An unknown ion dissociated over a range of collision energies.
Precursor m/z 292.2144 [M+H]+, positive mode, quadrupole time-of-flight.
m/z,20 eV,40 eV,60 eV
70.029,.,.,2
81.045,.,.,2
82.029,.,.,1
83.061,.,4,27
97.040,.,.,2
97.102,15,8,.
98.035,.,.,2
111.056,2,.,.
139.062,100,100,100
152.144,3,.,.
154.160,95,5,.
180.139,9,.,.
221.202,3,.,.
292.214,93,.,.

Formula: C15H25N5O
Smiles: Cc1c(NC(=O)N(CC2CCCCC2)C2CC2)nnn1C
Name: 1-(cyclohexylmethyl)-1-cyclopropyl-3-(1,5-dimethyl-1H-1,2,3-triazol-4-yl)urea
